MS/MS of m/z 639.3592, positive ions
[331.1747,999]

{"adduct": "[2M+Na]+", "neutral_mass": "308.1848", "formula": "C15H24N4O3", "instrument": "Bruker timsTOF Pro 2", "collision_energy": "20 eV", "ccs": "249.6"}
